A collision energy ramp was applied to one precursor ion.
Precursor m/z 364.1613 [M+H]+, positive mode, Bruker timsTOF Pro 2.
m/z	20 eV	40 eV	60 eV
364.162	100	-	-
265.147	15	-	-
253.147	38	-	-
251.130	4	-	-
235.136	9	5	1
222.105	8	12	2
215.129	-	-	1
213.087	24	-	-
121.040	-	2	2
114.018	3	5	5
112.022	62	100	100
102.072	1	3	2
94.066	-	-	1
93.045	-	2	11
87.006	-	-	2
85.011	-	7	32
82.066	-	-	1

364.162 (C17H23FN5OS+) is most intense at low collision energy but is overtaken by 112.022 (C5H6NS+) at high collision energy.
fragments	265.147 C13H18FN4O+, 222.105 C11H13FN3O+, 213.087 C10H14FN2S+, 112.022 C5H6NS+, 93.045 C5H5N2+
formula	C17H22FN5OS
smiles	Cc1cnc(C(=O)N(C)CC2CC(F)CN2Cc2scnc2C)cn1
